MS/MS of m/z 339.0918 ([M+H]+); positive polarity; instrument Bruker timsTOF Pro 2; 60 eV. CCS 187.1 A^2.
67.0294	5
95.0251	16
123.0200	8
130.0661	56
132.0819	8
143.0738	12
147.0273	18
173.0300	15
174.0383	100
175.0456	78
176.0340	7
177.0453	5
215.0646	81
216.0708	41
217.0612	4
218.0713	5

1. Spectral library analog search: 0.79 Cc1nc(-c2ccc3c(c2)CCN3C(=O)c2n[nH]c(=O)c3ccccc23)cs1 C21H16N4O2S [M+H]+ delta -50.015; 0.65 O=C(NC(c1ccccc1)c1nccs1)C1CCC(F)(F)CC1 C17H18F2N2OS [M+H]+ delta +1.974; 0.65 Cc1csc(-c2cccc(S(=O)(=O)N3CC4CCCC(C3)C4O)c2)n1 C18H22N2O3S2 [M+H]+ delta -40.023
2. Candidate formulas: C10H19F4N2O2PS (+1.3 ppm), C17H14N4O2S (+2.3 ppm), C9H18F3N2O6P (-2.8 ppm), C9H10F4N8O2 (-5.2 ppm); 105 CHNOPSFCl formulas within 10 ppm
3. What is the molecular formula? C17H14N4O2S
4. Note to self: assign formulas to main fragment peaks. 215.0646 C12H11N2S+; 175.0456 C10H9NS+; 174.0383 C10H8NS+; 130.0661 C9H8N+; 95.0251 C4H3N2O+
5. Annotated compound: 6-[5-(2-methyl-1,3-thiazol-4-yl)-2,3-dihydro-1H-indole-1-carbonyl]-2,3-dihydropyridazin-3-one
6. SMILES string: Cc1nc(-c2ccc3c(c2)CCN3C(=O)c2ccc(=O)[nH]n2)cs1
